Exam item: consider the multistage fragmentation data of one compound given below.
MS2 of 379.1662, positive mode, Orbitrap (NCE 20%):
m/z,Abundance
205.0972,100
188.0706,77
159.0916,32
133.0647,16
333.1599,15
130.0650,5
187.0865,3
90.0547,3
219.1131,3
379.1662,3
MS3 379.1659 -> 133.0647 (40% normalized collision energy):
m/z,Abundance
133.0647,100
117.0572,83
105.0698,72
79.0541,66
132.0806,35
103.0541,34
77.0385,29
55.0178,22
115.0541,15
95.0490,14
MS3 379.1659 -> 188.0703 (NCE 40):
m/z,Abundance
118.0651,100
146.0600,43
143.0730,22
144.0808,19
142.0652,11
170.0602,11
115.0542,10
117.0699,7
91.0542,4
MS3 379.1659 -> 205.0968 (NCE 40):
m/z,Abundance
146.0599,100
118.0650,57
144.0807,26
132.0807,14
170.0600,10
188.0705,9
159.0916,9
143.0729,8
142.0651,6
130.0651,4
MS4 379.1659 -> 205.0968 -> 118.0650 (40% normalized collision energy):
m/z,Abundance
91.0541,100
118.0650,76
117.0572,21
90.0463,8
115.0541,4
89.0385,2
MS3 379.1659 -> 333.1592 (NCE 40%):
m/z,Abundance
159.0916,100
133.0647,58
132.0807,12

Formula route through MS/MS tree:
C22H23N2O4+ -(C13H14N2O3)-> C9H9O+
C22H23N2O4+ -(C11H13NO2)-> C11H10NO2+
C22H23N2O4+ -(C11H10O2)-> C11H13N2O2+ -(C3H5NO2)-> C8H8N+
C22H23N2O4+ -(CH2O2)-> C21H21N2O2+
1. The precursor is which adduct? [M+H]+
2. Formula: C22H22N2O4
3. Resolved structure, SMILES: O=C(CCc1ccc2c(c1)CCO2)NC(Cc1c[nH]c2ccccc12)C(=O)O
